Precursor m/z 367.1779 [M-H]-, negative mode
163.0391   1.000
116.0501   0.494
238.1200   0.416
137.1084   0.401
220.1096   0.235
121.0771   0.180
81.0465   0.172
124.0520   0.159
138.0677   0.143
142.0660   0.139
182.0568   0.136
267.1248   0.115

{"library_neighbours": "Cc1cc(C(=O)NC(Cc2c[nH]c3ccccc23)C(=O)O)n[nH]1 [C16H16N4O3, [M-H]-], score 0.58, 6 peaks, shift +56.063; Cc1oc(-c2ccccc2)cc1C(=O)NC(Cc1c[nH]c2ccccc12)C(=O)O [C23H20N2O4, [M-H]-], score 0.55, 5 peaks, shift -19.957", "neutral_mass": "368.1848", "formula": "C20H24N4O3", "fragments": "238.1200 C11H16N3O3-; 137.1084 C8H13N2-; 116.0501 C8H6N-", "smiles": "Cc1cc(C(=O)NC(Cc2c[nH]c3ccccc23)C(=O)O)nn1C(C)(C)C", "instrument": "Bruker timsTOF Pro 2", "collision_energy": "40 eV", "ccs": "196.1"}
